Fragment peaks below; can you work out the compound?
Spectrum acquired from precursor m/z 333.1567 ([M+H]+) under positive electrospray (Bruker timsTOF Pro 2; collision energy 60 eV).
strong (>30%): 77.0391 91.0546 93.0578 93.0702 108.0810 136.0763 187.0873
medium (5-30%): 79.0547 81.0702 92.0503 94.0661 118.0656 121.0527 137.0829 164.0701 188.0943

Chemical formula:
C16H20N4O4
2D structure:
C1C(O)CC(c2nc(C)no2)N1C(=O)c1cc(O)nc(C(C)C)c1
